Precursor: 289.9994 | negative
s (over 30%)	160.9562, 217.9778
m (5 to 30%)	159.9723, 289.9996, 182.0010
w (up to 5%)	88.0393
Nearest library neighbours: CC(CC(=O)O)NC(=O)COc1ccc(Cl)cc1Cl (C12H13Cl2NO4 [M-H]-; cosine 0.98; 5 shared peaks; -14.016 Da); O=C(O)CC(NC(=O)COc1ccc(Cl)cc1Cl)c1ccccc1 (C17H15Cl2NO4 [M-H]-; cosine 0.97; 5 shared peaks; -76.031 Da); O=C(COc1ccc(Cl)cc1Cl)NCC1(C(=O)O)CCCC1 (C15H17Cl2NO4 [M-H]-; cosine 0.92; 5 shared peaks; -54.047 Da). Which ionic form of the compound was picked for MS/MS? [M-H]-. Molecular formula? C11H11Cl2NO4. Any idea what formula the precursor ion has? C11H10Cl2NO4-. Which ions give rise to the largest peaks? 217.9778 C8H6Cl2NO2-; 182.0010 C8H5ClNO2-; 160.9562 C6H3Cl2O-; 88.0393 C3H6NO2-. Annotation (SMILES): C(CNC(=O)COc1ccc(Cl)cc1Cl)C(=O)O. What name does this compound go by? 3-[2-(2,4-dichlorophenoxy)acetamido]propanoic acid. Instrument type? Bruker timsTOF Pro 2. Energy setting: 20 eV. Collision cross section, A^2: 164.3.
